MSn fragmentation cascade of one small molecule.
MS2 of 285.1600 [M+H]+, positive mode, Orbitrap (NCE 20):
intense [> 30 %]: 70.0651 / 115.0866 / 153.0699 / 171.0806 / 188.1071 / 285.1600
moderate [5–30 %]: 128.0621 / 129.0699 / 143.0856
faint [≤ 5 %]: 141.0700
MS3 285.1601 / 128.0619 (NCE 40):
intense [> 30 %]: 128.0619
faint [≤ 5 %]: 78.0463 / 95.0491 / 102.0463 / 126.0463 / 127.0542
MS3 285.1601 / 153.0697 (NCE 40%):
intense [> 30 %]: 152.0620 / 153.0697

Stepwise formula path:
C17H21N2O2+, minus C7H13N2O2 gives C10H8+
C17H21N2O2+, minus C5H12N2O2 gives C12H9+
FORMULA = C17H20N2O2
SMILES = C#CCOC1Cc2ccccc2C1NC(=O)C1CCCN1
